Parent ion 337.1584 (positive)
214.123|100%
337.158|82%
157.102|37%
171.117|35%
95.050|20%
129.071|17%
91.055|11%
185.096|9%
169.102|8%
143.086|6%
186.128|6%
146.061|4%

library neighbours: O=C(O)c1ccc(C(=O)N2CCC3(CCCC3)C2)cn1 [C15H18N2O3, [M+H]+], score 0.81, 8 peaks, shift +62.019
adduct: [M+H]+
candidate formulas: C17H24N2O3S (+1.1 ppm), C9H20F4N6O3 (-6.5 ppm), C8H23F2N6O4P (+7.4 ppm), C10H24F3N4O3P (-8.0 ppm); 49 CHNOPSFCl formulas within 10 ppm
formula: C17H24N2O3S
fragments: 214.123 C14H16NO+; 185.096 C13H13O+; 171.117 C13H15+; 169.102 C13H13+; 157.102 C12H13+; 129.071 C10H9+; 95.050 C6H7O+; 91.055 C7H7+
rdbe: 7
smiles: CS(=O)(=O)CCNC(=O)N1CC(c2ccccc2)C2(CCC2)C1
name: N-(2-methanesulfonylethyl)-8-phenyl-6-azaspiro[3.4]octane-6-carboxamide
instrument: Bruker timsTOF Pro 2
collision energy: 20 eV
ccs: 180.6
